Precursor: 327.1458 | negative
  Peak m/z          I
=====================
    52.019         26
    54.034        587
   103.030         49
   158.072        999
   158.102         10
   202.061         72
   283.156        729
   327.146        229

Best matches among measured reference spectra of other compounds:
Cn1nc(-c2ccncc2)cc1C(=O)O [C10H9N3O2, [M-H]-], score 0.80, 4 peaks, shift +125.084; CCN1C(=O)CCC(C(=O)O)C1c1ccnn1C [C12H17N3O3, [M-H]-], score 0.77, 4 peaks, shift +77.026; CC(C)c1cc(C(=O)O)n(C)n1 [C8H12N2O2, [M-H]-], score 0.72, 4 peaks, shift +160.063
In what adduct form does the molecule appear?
[M-H]-
Formula:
C17H20N4O3
Neutral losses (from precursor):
CO2 (carbon dioxide) to 283.156
Best-matching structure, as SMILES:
Cn1nc(-c2ccncc2)cc1C(=O)N1CCCCC1CC(=O)O
Instrument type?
Orbitrap ID-X
Energy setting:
merged NCE 20/30/60
